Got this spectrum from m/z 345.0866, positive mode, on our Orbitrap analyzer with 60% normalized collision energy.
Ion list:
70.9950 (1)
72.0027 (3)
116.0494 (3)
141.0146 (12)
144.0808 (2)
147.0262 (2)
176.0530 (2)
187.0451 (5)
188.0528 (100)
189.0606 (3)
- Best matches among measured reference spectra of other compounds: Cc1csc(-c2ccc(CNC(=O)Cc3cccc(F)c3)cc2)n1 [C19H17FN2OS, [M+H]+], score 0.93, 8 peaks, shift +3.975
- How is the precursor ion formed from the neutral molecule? [M+H]+
- Best-fit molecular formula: C18H14F2N2OS
- For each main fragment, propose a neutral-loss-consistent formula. 188.0528 C11H10NS+; 187.0451 C11H9NS+; 141.0146 C7H3F2O+
- Annotated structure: c1(-c2ccc(CNC(=O)c3cc(F)cc(F)c3)cc2)nc(C)cs1
- Name: 3,5-DIFLUORO-N-{[4-(4-METHYL-1,3-THIAZOL-2-YL)PHENYL]METHYL}BENZAMIDE
